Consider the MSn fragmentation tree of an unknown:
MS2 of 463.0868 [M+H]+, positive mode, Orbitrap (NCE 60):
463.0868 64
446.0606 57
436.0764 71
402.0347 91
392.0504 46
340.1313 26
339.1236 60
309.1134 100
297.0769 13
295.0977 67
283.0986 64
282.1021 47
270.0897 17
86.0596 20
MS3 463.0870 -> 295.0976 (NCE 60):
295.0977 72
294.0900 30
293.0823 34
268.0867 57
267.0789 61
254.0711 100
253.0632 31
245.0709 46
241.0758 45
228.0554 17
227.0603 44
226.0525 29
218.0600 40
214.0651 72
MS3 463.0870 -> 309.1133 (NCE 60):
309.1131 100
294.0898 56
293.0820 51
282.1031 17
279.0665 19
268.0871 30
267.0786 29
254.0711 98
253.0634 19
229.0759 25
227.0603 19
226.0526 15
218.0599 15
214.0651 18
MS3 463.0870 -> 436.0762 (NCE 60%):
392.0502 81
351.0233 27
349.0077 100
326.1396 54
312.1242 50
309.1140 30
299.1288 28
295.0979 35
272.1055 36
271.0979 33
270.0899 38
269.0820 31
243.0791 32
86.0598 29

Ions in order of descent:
C22H20BrN6O+ -(CHN)-> C21H19BrN5O+
{"formula": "C22H19BrN6O", "smiles": "c12c(-c3cccc(Br)c3)cc(-c3ccc(N4CCOCC4)nc3)nc1ncnc2N"}
